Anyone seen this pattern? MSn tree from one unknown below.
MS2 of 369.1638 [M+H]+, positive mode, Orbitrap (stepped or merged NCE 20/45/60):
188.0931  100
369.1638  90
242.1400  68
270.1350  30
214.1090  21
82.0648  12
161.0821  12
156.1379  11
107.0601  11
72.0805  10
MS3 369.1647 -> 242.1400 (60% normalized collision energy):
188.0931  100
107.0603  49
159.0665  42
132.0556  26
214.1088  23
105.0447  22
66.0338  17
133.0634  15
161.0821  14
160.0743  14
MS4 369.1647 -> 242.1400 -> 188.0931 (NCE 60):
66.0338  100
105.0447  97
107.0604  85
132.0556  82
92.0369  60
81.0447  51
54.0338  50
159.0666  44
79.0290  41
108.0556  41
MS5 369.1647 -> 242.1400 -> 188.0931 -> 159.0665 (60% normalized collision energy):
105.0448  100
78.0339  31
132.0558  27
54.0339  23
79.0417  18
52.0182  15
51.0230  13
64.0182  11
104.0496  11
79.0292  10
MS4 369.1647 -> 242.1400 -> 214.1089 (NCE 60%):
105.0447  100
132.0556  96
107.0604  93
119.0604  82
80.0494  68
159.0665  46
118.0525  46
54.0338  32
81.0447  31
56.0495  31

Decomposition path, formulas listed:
C16H20F3N6O+ -(C3H4F3NO)-> C13H16N5+ -(C4H6)-> C9H10N5+ -(CH3N)-> C8H7N4+
C16H20F3N6O+ -(C3H4F3NO)-> C13H16N5+ -(C2H4)-> C11H12N5+
Formula: C16H19F3N6O
Enter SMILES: c1cnn(C)c1-c1ccc(N2CCC(C(=O)NCC(F)(F)F)CC2)nn1
